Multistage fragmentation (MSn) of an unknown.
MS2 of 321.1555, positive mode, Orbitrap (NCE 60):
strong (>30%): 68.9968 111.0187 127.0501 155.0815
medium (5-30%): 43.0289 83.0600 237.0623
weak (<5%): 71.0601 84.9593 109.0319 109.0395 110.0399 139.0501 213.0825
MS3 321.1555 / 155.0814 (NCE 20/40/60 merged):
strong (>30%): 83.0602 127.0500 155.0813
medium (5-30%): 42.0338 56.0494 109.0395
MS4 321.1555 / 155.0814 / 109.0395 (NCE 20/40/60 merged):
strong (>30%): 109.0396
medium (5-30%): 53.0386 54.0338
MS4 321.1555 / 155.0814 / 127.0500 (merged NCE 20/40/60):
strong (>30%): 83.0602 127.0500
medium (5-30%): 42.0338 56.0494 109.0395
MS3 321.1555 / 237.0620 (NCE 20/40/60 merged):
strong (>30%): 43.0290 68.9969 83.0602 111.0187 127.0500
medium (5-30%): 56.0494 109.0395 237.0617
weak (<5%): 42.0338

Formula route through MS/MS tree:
C15H21N4O4+, minus C8H10N2O2 gives C7H11N2O2+, minus C2H6O gives C5H5N2O+
C15H21N4O4+, minus C8H10N2O2 gives C7H11N2O2+, minus C2H4 gives C5H7N2O2+
- Ionized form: [M+H]+
- What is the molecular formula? C15H20N4O4
- Enter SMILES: CCOC(=O)c1cnn(-c2nc(OCC)cc(OCC)n2)c1C
